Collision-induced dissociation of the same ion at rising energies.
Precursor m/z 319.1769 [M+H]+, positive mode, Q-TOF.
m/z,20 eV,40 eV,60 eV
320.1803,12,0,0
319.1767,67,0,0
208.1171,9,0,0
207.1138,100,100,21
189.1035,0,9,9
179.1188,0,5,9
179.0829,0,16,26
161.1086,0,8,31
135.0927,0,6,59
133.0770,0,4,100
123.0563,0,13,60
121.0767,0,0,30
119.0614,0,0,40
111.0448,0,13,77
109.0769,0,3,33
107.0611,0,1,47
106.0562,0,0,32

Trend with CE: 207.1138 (C11H15N2O2+) dominant early, 133.0770 (C8H9N2+) dominant late.
FRAGMENTS: 207.1138 C11H15N2O2+, 179.0829 C9H11N2O2+, 161.1086 C10H13N2+, 135.0927 C8H11N2+, 133.0770 C8H9N2+, 123.0563 C6H7N2O+, 121.0767 C7H9N2+, 119.0614 C7H7N2+
FORMULA: C16H22N4O3
SMILES: CCn1ccnc1C1OCCCC1C(=O)N(C)Cc1ccon1
